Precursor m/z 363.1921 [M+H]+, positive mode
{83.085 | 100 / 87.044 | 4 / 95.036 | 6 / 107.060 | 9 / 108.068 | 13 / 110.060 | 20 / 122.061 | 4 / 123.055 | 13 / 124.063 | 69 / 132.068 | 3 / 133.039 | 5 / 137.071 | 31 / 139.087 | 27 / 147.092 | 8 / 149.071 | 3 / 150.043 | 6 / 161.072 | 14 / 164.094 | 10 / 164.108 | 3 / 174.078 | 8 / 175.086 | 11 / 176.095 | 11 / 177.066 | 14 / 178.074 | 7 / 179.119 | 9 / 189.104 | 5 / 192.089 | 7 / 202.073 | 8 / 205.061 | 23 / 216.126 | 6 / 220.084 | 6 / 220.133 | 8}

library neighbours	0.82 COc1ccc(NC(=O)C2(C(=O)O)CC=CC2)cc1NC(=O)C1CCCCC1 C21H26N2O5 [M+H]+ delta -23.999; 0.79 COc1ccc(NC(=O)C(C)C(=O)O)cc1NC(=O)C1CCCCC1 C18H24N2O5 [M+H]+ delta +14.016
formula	C19H26N2O5
fragments	205.061 C10H9N2O3+, 177.066 C9H9N2O2+, 161.072 C9H9N2O+, 139.087 C7H11N2O+, 137.071 C7H9N2O+, 110.060 C6H8NO+, 108.068 C6H8N2+, 83.085 C6H11+
groups	carboxylic acid, amide, methoxy, benzene ring
smiles	COc1ccc(NC(=O)C(C)(C)C(=O)O)cc1NC(=O)C1CCCCC1
instrument	Bruker timsTOF Pro 2
collision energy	60 eV
ccs	195.4
